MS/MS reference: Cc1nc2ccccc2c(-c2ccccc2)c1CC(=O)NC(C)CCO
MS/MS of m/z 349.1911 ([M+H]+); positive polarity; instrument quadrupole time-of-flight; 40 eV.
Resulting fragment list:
n|ProductMz|rel. int.|ion
1|217.0896|11|C16H11N+
2|231.1052|8|C17H13N+
3|232.1126|100|C17H14N+
4|260.1075|34|C18H14NO+
5|277.1348|8|C18H17N2O+
6|349.1923|21|C22H25N2O2+
CCS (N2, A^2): 184.1
